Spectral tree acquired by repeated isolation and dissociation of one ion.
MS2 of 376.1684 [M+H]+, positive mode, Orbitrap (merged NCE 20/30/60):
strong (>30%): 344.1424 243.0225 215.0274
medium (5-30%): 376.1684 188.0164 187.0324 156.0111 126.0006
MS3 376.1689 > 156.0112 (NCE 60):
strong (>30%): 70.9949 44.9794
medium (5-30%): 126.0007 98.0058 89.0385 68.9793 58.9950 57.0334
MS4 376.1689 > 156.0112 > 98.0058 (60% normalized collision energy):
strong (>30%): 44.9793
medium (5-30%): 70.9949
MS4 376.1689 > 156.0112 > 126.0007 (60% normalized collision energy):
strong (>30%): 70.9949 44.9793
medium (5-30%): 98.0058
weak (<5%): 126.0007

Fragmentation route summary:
C19H26N3O3S+ -(C13H20N2O)-> C6H6NO2S+ -(C2H2O2)-> C4H4NS+
C19H26N3O3S+ -(C13H20N2O)-> C6H6NO2S+ -(CH2O)-> C5H4NOS+
Question: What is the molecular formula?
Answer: C19H25N3O3S
Question: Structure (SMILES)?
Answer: CCCN(CCC)C(=O)c1ccc(NC(=O)c2scnc2COC)cc1
